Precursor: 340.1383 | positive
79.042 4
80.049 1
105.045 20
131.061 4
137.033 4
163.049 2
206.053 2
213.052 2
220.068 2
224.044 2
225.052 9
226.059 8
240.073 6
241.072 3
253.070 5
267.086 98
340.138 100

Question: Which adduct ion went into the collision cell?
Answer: [M+H]+
Question: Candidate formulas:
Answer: C15H16F3N5O (+1.0 ppm), C11H18N9O2P (-3.2 ppm), C10H23ClN7O2P (-8.6 ppm), C15H21F4NOS (+8.9 ppm); 51 CHNOPSFCl formulas within 10 ppm
Question: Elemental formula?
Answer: C15H16F3N5O
Question: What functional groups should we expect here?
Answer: amide; pyridine; pyrimidine; trifluoromethyl
Question: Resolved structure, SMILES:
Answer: CC(Nc1cc(C(F)(F)F)nc(-c2ccncc2)n1)C(=O)N(C)C
Question: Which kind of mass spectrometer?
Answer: Bruker timsTOF Pro 2
Question: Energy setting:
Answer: 20/40/60 eV combined
Question: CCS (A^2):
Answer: 186.4
